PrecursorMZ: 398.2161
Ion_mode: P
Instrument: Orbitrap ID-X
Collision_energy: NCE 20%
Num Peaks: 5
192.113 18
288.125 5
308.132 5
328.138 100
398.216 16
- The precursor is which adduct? [M+H]+
- Deduce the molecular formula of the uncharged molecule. C19H26F3N5O
- What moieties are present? amide; piperidine; pyrazole; trifluoromethyl
- Structure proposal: CCC(CC)n1nc(C)cc1C(=O)N1CCCC(n2ccc(C(F)(F)F)n2)C1
- What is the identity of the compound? 1-[3-methyl-1-(pentan-3-yl)-1H-pyrazole-5-carbonyl]-3-[3-(trifluoromethyl)-1H-pyrazol-1-yl]piperidine
